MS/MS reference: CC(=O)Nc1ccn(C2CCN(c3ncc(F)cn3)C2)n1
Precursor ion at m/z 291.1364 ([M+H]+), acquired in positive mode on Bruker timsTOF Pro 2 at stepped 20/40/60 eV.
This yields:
MZ 78.0342 i 0.092
MZ 97.0202 i 0.273
MZ 108.0563 i 0.048
MZ 114.0468 i 0.034
MZ 124.0311 i 0.129
MZ 126.0468 i 0.080
MZ 126.0663 i 0.032
MZ 137.0517 i 0.047
MZ 149.0518 i 0.029
MZ 150.0470 i 0.035
MZ 151.0545 i 0.141
MZ 164.0626 i 0.106
MZ 166.0782 i 1.000
MZ 249.1258 i 0.044
MZ 273.1258 i 0.129
MZ 291.1368 i 0.571
CCS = 158.3
